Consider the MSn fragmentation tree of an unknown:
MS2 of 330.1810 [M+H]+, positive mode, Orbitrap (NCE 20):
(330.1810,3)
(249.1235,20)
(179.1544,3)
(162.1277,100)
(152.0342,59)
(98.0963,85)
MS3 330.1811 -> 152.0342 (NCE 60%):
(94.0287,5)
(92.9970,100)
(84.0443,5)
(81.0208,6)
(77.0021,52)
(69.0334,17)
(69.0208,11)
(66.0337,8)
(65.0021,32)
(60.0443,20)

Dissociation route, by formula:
C18H24N3O3+ -(C11H18N2)-> C7H6NO3+
Formula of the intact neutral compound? C18H23N3O3
Elucidated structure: [nH]1cc(C(=O)N2CCCCCC2c2cccn2C)c(OC)cc1=O
